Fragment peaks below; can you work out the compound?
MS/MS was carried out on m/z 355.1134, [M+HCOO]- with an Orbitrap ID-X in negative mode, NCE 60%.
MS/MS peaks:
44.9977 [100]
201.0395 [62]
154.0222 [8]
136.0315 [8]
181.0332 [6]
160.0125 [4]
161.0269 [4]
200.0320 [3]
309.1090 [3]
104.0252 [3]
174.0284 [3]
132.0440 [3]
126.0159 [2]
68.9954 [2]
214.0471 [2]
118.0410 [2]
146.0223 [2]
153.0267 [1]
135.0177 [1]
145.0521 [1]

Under [M+HCOO]-, neutral M equals 355.1134 - 44.9982 = 310.1152 Da.
Only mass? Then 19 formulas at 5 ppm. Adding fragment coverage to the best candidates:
C13H13F3N6 -0.6 ppm, 100%
C8H19FN8S2 -2.0 ppm, 90%
C10H14F4N6O -4.3 ppm, 95%
C10H14N8O4 +4.5 ppm, 94%
Note: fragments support C13H13F3N6 best. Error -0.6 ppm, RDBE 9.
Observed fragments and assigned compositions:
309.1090 C13H12F3N6-, loss of formic acid from the adduct (CH2O2)
201.0395 C7H4F3N4-, loss of C7H10N2O2
181.0332 C7H3F2N4-, loss of C7H11FN2O2
161.0269 C7H2FN4-, loss of C7H12F2N2O2
Fragment-to-structure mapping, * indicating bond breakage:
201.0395 *Nc1nccn2nc(C(F)(F)F)cc12
So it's Cn1cc(CCNc2nccn3nc(C(F)(F)F)cc23)cn1, which fits C13H13F3N6.
